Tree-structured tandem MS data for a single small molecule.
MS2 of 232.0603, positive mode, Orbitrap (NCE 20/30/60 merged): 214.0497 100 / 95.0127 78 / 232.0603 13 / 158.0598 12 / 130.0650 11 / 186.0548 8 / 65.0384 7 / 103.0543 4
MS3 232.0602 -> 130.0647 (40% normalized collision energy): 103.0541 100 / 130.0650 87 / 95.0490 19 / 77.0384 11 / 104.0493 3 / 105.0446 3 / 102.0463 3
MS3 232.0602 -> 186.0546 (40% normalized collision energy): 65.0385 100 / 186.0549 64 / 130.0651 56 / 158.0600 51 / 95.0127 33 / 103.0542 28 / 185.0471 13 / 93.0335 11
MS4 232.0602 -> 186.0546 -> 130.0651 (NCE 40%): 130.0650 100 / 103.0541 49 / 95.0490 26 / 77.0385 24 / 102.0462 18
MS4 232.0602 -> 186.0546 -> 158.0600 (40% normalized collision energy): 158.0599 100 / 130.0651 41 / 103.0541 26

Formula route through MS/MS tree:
C12H10NO4+ -(CH2O2)-> C11H8NO2+ -(C2O2)-> C9H8N+
C12H10NO4+ -(CH2O2)-> C11H8NO2+ -(CO)-> C10H8NO+
{"adduct": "[M+H]+", "formula": "C12H9NO4", "smiles": "O=C(O)c1cccc(NC(=O)c2ccco2)c1", "name": "3-(furan-2-amido)benzoic acid"}
